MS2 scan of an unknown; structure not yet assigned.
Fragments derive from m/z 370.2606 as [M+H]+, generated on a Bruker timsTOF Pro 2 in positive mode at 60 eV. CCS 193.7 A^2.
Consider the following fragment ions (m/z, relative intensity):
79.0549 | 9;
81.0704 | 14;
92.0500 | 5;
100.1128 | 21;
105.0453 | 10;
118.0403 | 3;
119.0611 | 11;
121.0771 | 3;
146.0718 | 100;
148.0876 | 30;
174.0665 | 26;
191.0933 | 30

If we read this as [M+H]+, the neutral should be 370.2606 - 1.0073 = 369.2533 Da.
Got 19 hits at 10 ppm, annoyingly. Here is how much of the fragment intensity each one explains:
C21H31N5O +1.3 ppm, 100%
C18H32FN5O2 -1.8 ppm, 39%
C19H36N3O2P -3.2 ppm, 39%
C18H35N5OS -7.9 ppm, 39%
The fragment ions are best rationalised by C21H31N5O (delta +1.3 ppm, RDBE 9).
Consistent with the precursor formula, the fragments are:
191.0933 C9H11N4O+, loss of C12H21N
174.0665 C9H8N3O+, loss of C12H24N2
148.0876 C8H10N3+, loss of C13H22N2O
146.0718 C8H8N3+, loss of C13H24N2O
100.1128 C6H14N+, loss of C15H18N4O
Structure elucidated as c1(C(=O)NC2CCC(N3CCC(C)CC3)CC2)cc(C)nc2c1cnn2C; its formula is C21H31N5O.
